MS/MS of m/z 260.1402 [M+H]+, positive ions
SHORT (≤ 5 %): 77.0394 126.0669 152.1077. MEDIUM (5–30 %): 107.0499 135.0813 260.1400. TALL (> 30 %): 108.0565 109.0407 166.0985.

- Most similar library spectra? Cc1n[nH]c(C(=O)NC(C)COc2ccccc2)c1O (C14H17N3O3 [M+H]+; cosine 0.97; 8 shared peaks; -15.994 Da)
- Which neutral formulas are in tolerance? C9H20F3N3S (-0.3 ppm), C6H19ClFN7O (+2.2 ppm), C14H17N3O2 (+3.3 ppm); 13 CHNOPSFCl formulas within 10 ppm
- Chemical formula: C14H17N3O2
- Structure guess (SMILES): Cc1cc(C(=O)NC(C)COc2ccccc2)[nH]n1
- Instrument: Bruker timsTOF Pro 2
- Energy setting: stepped 20/40/60 eV
- CCS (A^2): 161.6
